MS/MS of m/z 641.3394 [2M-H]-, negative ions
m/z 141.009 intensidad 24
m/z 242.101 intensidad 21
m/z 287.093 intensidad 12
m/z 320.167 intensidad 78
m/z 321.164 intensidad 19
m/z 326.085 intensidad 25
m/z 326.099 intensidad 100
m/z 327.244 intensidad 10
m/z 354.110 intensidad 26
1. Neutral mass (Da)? 321.1740
2. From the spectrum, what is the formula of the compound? C18H24FNO3
3. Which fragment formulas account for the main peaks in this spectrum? 320.167 C18H23FNO3-
4. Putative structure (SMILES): CC(CC(=O)N1CCCCC1CCC(=O)O)c1cccc(F)c1
5. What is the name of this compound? 3-{1-[3-(3-fluorophenyl)butanoyl]piperidin-2-yl}propanoic acid
6. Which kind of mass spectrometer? Bruker timsTOF Pro 2
7. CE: stepped 20/40/60 eV
8. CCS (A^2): 245.5
